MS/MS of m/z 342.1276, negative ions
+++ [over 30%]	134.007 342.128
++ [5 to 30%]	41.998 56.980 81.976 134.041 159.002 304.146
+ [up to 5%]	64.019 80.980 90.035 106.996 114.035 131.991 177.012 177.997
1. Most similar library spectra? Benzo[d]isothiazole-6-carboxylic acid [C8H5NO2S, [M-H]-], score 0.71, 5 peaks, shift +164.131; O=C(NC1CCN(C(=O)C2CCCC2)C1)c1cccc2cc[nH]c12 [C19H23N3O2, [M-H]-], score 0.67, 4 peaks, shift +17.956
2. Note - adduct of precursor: [M-H]-
3. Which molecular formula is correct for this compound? C18H21N3O2S
4. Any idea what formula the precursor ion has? C18H20N3O2S-
5. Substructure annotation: amide, lactam, pyridine, thiophene
6. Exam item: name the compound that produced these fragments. N-(1-cyclohexyl-5-oxopyrrolidin-3-yl)thieno[3,2-b]pyridine-6-carboxamide
7. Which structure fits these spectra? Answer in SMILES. O=C(NC1CC(=O)N(C2CCCCC2)C1)c1cnc2ccsc2c1
8. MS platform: Orbitrap ID-X, MSn scans merged into one pseudo-MS2
9. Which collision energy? merged NCE 20/40/45/60
